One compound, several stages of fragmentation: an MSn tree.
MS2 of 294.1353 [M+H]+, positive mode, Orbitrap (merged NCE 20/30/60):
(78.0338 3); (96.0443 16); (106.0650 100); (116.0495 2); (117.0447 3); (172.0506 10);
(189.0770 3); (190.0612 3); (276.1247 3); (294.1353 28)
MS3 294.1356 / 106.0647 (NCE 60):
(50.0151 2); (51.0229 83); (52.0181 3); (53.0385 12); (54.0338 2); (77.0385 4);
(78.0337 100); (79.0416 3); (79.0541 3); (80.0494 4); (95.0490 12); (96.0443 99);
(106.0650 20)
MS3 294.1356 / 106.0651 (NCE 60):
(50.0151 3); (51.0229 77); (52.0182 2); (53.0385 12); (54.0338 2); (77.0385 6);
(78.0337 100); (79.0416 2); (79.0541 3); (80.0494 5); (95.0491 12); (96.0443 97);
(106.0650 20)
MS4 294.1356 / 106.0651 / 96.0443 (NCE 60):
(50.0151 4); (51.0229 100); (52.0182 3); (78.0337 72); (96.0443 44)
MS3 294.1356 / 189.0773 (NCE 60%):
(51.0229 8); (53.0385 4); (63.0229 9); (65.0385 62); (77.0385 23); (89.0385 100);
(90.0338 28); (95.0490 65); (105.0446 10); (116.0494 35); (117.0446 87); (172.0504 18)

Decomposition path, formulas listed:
C16H16N5O+, minus C9H8N4O gives C7H8N+
C16H16N5O+, minus C9H8N4O gives C7H8N+
C16H16N5O+, minus C7H7N gives C9H9N4O+
{"formula": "C16H15N5O", "smiles": "CC(NC(=O)c1cnn(-c2ccccc2)n1)c1ccccn1"}
